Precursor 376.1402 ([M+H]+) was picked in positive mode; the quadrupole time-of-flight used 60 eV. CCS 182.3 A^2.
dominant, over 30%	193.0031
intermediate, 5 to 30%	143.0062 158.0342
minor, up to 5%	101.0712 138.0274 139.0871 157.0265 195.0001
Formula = C17H21ClF3N3O
Smiles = O=C1NCCCN1C1CCN(Cc2ccc(Cl)c(C(F)(F)F)c2)CC1
